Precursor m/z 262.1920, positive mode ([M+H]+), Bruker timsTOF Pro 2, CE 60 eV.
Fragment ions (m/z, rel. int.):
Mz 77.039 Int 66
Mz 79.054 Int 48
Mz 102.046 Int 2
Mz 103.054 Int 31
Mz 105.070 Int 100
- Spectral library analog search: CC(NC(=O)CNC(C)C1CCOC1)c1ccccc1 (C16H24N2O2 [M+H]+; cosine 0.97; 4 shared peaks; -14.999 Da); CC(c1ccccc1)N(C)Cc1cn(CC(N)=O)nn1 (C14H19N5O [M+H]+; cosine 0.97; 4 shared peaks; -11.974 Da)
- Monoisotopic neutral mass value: 261.1841
- Which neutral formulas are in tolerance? C12H24FN3O2 (-2.0 ppm), C15H23N3O (+2.3 ppm), C13H28NO2P (-4.0 ppm), C8H20FN9 (+8.2 ppm); 5 CHNOPSFCl formulas within 10 ppm
- Give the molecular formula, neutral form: C15H23N3O
- MS2 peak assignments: 105.070 C8H9+; 103.054 C8H7+; 79.054 C6H7+; 77.039 C6H5+
- Structure, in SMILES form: Cc1ccccc1CN1CCN(C(=O)C(C)N)CC1
